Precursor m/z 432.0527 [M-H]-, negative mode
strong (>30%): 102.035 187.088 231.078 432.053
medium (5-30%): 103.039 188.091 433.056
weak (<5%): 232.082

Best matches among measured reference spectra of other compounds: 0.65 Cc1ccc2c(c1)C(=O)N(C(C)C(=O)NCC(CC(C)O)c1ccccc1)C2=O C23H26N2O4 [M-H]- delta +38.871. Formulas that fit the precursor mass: C20H17Cl2N3O4 (+0.8 ppm), C11H13ClF5N9S (-5.4 ppm), C9H20ClF3N5O5PS (+8.4 ppm); 284 CHNOPSFCl formulas within 10 ppm. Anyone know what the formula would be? C20H17Cl2N3O4. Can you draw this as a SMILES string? CCCn1nc(C(=O)OCC(=O)Nc2c(Cl)cccc2Cl)c2ccccc2c1=O. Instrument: Bruker timsTOF Pro 2. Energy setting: stepped 20/40/60 eV. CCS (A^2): 201.3.
